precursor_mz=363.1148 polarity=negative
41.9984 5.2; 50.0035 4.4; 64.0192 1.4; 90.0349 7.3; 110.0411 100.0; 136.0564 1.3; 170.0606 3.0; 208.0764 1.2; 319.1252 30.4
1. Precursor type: [M-H]-
2. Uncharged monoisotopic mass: 364.1223
3. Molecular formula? C21H17FN2O3
4. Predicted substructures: amide, carbamate, benzene ring, aryl fluoride
5. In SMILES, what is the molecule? O=C(NCC1CN(c2ccc(F)cc2)C(=O)O1)c1cccc2ccccc12
6. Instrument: Orbitrap ID-X, MSn scans merged into one pseudo-MS2
7. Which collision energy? NCE 15/20/40/60 merged
